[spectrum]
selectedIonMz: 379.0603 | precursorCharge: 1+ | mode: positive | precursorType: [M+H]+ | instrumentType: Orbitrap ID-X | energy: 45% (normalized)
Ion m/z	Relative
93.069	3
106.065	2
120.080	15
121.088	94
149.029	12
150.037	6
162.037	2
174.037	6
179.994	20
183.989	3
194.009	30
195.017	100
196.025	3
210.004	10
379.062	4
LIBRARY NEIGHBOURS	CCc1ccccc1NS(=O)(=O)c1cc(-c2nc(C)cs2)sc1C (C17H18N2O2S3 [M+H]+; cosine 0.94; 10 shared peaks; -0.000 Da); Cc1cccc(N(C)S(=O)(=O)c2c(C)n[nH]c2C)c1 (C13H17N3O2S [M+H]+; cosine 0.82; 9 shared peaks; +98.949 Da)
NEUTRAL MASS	378.0530
FORMULA	C17H18N2O2S3
FRAGMENTS	195.017 C9H9NS2+, 194.009 C9H8NS2+, 179.994 C8H6NS2+, 121.088 C8H11N+, 120.080 C8H10N+
SMILES	Cc1cc(C)cc(NS(=O)(=O)c2cc(-c3nc(C)cs3)sc2C)c1
